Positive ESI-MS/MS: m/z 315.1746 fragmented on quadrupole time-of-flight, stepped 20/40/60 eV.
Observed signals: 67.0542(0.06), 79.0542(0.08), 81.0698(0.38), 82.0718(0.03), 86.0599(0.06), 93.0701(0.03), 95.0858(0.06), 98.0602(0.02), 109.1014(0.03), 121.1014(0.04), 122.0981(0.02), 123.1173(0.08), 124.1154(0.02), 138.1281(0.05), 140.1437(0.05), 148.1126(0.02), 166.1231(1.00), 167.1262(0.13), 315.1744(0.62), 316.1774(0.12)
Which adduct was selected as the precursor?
[M+H]+
Exact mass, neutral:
314.1664
Ion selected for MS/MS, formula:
C15H27N2O3S+
Base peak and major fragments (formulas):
166.1231 C10H16NO+, 123.1173 C9H15+, 81.0698 C6H9+
Which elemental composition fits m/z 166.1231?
C10H16NO+
For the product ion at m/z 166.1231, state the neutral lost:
C5H11NO2S
Anyone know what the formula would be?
C15H26N2O3S
Rings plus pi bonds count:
4
Notes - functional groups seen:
urea, pyrrolidine
Structure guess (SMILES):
C1(CNC(=O)N2CCC3(CCCCC3)C2)CCS(=O)(=O)C1
